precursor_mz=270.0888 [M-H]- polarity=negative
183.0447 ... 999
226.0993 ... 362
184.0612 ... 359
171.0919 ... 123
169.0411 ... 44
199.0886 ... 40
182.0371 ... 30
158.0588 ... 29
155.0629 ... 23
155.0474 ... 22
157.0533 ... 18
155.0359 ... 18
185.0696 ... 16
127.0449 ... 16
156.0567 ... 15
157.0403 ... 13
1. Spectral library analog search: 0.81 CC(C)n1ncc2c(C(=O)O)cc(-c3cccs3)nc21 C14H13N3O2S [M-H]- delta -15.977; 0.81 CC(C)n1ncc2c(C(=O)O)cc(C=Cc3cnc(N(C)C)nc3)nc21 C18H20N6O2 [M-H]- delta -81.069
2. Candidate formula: C14H13N3O3
3. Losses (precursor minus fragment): CO2 (carbon dioxide) to 226.0993
4. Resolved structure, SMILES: CC(C)n1ncc2c(C(=O)O)cc(-c3ccco3)nc21
5. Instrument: Bruker timsTOF Pro 2
6. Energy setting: 40 eV
7. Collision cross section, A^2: 168.4
